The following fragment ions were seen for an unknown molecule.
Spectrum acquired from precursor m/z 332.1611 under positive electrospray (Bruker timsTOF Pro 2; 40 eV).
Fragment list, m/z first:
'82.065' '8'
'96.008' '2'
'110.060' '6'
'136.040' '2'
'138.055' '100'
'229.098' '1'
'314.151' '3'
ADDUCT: [M+H]+
PRECURSOR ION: C17H22N3O4+
FRAGMENTS: 138.055 C7H8NO2+, 110.060 C6H8NO+, 82.065 C5H8N+
FORMULA: C17H21N3O4
SMILES: CCNC(=O)COc1cccc(NC(=O)c2ncoc2C(C)C)c1
